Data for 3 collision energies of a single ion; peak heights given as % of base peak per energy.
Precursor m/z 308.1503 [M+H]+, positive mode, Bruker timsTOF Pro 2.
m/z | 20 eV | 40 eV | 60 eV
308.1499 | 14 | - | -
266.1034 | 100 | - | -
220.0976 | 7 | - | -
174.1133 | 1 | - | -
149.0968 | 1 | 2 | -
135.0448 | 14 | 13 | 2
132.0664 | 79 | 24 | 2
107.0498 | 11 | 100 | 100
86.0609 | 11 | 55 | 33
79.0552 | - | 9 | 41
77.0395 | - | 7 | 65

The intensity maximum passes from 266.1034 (C13H16NO5+) at low energy to 107.0498 (C7H7O+) at high energy.
1. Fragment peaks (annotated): 266.1034 C13H16NO5+; 135.0448 C8H7O2+; 132.0664 C5H10NO3+; 107.0498 C7H7O+; 86.0609 C4H8NO+; 79.0552 C6H7+; 77.0395 C6H5+
2. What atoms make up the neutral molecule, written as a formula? C16H21NO5
3. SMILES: CC(C)Oc1ccccc1CC(=O)N1CCOC(C(=O)O)C1
